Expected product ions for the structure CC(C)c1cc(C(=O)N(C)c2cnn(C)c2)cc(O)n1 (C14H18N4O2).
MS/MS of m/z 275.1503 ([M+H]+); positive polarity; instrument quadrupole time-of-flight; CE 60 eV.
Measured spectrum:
strong (>30%): 77.039 91.055 93.060 94.066 [C6H8N+] 104.050 [C7H6N+] 122.061 [C7H8NO+] 137.084
medium (5-30%): 79.055 92.050 [C6H6N+] 108.081 [C7H10N+] 110.072 [C5H8N3+] 118.066 [C8H8N+] 119.072 [C8H9N+] 121.052 136.076 [C8H10NO+]
CCS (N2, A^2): 167.1
